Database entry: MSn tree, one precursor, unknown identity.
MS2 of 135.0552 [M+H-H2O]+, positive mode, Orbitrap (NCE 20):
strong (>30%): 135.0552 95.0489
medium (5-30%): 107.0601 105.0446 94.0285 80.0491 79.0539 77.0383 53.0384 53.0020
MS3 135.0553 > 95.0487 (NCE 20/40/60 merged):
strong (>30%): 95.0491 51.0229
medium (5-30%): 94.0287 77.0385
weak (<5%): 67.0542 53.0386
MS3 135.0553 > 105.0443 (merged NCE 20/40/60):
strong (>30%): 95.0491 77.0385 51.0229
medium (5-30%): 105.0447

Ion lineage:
C7H7N2O+ -(CN2)-> C6H7O+
C7H7N2O+ -(CH2O)-> C6H5N2+
Question: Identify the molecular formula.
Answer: C7H8N2O2
Question: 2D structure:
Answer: C1(c2cc(C(=O)O)n[nH]2)CC1
